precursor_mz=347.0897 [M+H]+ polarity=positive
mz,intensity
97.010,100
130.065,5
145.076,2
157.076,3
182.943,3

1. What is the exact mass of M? 346.0833
2. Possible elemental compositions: C10H16ClN8O2P (+0.5 ppm), C16H15ClN4O3 (-2.4 ppm), C8H20FN6O2PS2 (+3.9 ppm), C15H7FN10 (-4.3 ppm); 56 CHNOPSFCl formulas within 5 ppm
3. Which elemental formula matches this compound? C16H15ClN4O3
4. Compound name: N-(2-CHLORO-4-METHYLPHENYL)-2-{3,6-DIMETHYL-4-OXO-4H,5H-[1,2]OXAZOLO[5,4-D]PYRIMIDIN-5-YL}ACETAMIDE
5. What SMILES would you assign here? Cc1ccc(NC(=O)Cn2c(C)nc3onc(C)c3c2=O)c(Cl)c1
6. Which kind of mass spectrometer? Orbitrap ID-X
7. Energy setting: NCE 60
